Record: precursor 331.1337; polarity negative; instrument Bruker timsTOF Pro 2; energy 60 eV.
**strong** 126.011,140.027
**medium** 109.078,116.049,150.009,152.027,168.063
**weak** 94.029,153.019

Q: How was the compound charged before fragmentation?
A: [M-H]-
Q: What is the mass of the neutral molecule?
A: 332.1404
Q: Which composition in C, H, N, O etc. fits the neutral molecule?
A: C17H21ClN4O
Q: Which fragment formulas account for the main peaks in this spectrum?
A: 152.027 C8H7ClN-, 140.027 C7H7ClN-, 126.011 C6H5ClN-, 116.049 C8H6N-, 109.078 C6H9N2-, 94.029 C5H4NO-
Q: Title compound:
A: N-[1-(4-chlorophenyl)pyrrolidin-3-yl]-3-ethyl-1-methyl-1H-pyrazole-5-carboxamide
Q: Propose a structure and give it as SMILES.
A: O=C(NC1CCN(c2ccc(Cl)cc2)C1)c1cc(CC)nn1C
